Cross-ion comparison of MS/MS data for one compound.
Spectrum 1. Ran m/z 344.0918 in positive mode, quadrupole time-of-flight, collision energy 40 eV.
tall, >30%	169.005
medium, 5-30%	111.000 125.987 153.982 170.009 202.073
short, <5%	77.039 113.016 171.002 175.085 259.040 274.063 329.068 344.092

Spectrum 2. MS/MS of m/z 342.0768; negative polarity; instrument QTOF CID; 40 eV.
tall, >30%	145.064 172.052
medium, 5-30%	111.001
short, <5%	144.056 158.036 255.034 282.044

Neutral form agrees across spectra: 343.0845 from 344.0918 as [M+H]+; 343.0841 from 342.0768 as [M-H]-.
formula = C16H14ClN5O2
fragments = from the [M+H]+ precursor, 329.068 C15H12ClN5O2+; 202.073 C9H8N5O+; 169.005 C8H6ClO2+; 111.000 C6H4Cl+; 77.039 C6H5+
smiles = c1(C(=O)Nc2ccc(-n3cnnn3)c(C)c2)cc(Cl)ccc1OC
